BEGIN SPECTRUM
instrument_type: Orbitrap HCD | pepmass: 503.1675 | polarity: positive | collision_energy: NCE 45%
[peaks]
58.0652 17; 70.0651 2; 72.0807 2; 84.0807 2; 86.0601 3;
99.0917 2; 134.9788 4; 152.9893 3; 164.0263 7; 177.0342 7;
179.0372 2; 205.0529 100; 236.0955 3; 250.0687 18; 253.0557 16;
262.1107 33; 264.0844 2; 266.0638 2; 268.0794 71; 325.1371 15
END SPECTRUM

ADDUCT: [M+H]+
NEUTRAL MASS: 502.1594
FRAGMENTS: 268.0794 C16H14NOS+; 262.1107 C14H17ClN3+; 205.0529 C11H10ClN2+
FORMULA: C28H27ClN4OS
RDBE: 17
SMILES: Cc1ccc(NCCN(C)CCNc2ccnc3cc(Cl)ccc23)c2c(=O)c3ccccc3sc12
